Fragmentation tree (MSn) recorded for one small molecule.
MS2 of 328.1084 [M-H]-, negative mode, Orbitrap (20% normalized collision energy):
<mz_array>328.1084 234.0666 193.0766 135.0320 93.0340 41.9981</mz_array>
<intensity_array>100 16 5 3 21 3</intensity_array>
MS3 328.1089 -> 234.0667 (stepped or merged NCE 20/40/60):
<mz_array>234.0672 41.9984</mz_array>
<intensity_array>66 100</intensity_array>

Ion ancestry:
C20H14N3O2- -(C6H6O)-> C14H8N3O-
- Give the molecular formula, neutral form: C20H15N3O2
- SMILES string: O=C(NNc1c2ccccc2nc2ccccc12)c1ccc(O)cc1
- Can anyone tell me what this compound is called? N'-(acridin-9-yl)-4-hydroxybenzohydrazide
